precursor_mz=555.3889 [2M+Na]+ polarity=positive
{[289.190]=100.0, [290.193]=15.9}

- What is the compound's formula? C15H26N2O2
- What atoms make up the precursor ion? C30H52N4NaO4+
- Give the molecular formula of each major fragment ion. 289.190 C15H26N2NaO2+
- Which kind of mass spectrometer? Bruker timsTOF Pro 2
- Collision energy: 60 eV
- Collision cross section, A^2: 242.5
